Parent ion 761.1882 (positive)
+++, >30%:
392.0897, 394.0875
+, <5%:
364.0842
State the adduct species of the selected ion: [2M+Na]+
Neutral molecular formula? C18H16ClN5O2
Instrument: Bruker timsTOF Pro 2
CE: 20 eV
CCS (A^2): 262.7
